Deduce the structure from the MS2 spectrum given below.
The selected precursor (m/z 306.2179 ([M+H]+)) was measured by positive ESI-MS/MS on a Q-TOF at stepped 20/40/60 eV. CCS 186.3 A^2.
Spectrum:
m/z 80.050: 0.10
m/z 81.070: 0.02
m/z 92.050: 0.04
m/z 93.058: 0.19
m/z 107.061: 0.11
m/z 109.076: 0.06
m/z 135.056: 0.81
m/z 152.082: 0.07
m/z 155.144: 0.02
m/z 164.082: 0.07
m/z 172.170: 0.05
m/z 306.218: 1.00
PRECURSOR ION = C17H28N3O2+
FRAGMENTS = 152.082 C7H10N3O+; 135.056 C7H7N2O+; 107.061 C6H7N2+; 93.058 C6H7N+; 80.050 C5H6N+
FORMULA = C17H27N3O2
RDBE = 6
SMILES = CC(C)(C)C1OCCCC1CNC(=O)NCc1ccncc1
NAME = 3-[(2-tert-butyloxan-3-yl)methyl]-1-[(pyridin-4-yl)methyl]urea
